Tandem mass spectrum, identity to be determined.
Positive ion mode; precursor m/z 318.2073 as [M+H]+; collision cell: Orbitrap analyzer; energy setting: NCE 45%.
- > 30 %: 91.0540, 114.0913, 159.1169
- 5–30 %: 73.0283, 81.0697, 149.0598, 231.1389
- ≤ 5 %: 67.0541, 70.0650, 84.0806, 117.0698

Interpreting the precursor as [M+H]+ gives M = 318.2073 - 1.0073, i.e. 317.2000 Da.
Even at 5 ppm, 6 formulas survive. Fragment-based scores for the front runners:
C12H27N7OS +0.8 ppm, 74%
C19H27NO3 +2.9 ppm, 100%
C17H29F2NS +3.6 ppm, 48%
C17H24FN5 -4.9 ppm, 71%
With C19H27NO3, the peak at m/z 73.0283 becomes C3H5O2+; with C12H27N7OS it stays unassigned.
Fragment-based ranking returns C19H27NO3; error = +2.9 ppm, RDBE = 7.
Annotated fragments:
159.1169 C12H15+, loss of C7H13NO3
149.0598 C9H9O2+, loss of C10H19NO
114.0913 C6H12NO+, loss of C13H16O2
91.0540 C7H7+, loss of C12H21NO3
81.0697 C6H9+, loss of C13H19NO3
Structural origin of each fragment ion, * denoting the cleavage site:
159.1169 *C1(c2ccccc2)CCCCC1
114.0913 *CCN1CCOCC1
81.0697 *C1(*)CCCCC1
Class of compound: Organoheterocyclic compounds > Oxazinanes > Morpholines
Result: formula C19H27NO3, SMILES O=C(OCCN1CCOCC1)C1(c2ccccc2)CCCCC1
